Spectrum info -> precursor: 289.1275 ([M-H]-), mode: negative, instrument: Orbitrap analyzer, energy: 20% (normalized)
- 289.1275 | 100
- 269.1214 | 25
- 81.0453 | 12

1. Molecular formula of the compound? C12H17F3N4O
2. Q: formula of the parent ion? C12H16F3N4O-
3. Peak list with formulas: 269.1214 C12H15F2N4O-, 81.0453 C4H5N2-
4. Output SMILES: Cc1cc(C(=O)NCC2CCN(CC(F)(F)F)C2)n[nH]1
